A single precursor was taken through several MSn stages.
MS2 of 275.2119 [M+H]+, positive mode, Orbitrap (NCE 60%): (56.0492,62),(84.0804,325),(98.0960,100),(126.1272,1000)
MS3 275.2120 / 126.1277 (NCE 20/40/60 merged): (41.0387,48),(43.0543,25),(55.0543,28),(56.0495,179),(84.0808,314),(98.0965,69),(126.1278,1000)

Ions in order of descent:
C17H27N2O+, minus C9H11NO gives C8H16N+
Anyone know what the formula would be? C17H26N2O. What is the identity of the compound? Ropivacaine. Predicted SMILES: CCCN1CCCCC1C(=O)Nc1c(C)cccc1C.
